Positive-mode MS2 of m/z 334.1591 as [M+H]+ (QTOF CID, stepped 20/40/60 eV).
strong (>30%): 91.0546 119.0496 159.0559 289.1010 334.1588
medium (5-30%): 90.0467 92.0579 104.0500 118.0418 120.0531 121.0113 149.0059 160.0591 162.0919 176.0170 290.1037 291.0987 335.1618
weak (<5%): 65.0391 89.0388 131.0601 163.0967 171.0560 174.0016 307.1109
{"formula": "C17H23N3O2S", "groups": "amide, thioether, benzene ring", "smiles": "CN(C)C(=O)c1cccc(CSCc2nc(C(C)(C)C)no2)c1"}
